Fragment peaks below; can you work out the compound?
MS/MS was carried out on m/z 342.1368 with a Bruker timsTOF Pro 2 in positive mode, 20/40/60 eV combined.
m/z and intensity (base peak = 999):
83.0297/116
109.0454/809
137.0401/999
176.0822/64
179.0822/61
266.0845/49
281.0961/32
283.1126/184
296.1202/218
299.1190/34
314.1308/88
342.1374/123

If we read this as [M+H]+, the neutral should be 342.1368 - 1.0073 = 341.1295 Da.
How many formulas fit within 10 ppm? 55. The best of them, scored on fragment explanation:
C14H17F2N5O3 -1.2 ppm, 85%
C17H16FN5O2 +2.1 ppm, 100%
C12H16F5N5O +5.9 ppm, 88%
Fragment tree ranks C17H16FN5O2 first (+2.1 ppm, RDBE 12).
Which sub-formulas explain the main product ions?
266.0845 C14H9FN5+, loss of C3H8O2
137.0401 C8H6FO+, loss of C9H11N5O
109.0454 C7H6F+, loss of C10H11N5O2; fluorobenzyl
Cleavage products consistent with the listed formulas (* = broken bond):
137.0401 *C(=O)c1cc(F)ccc1C
109.0454 *c1cc(F)ccc1C
It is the C17H16FN5O2 compound drawn as COc1ccc(NC(=O)c2cc(F)ccc2C)cc1-n1nnnc1C.
